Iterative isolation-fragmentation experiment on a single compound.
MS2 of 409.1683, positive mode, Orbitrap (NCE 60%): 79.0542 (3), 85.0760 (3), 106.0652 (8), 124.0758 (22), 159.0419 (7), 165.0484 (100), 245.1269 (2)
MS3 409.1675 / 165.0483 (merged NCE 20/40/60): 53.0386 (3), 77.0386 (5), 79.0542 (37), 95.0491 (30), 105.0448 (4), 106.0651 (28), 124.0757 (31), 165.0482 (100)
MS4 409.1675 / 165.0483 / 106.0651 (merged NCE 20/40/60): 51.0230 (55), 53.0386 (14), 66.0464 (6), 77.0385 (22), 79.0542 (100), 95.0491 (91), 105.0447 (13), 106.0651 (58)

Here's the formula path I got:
C20H24F3N4S+, minus C12H15F3N2 gives C8H9N2S+, minus CHNS gives C7H8N+
ADDUCT	[M+H]+
FORMULA	C20H23F3N4S
SMILES	Cc1cc(C)nc(NC(=S)N2CCN(Cc3ccc(C(F)(F)F)cc3)CC2)c1
